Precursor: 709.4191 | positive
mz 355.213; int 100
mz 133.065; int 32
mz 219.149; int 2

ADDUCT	[2M+H]+
FORMULA	C20H26N4O2
FRAGMENTS	355.213 C20H27N4O2+, 133.065 C9H9O+
SMILES	CCc1ccc(C(=O)N2CCN(C(=O)Cc3c(C)n[nH]c3C)CC2)cc1
INSTRUMENT	Bruker timsTOF Pro 2
COLLISION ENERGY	stepped 20/40/60 eV
CCS	258.9
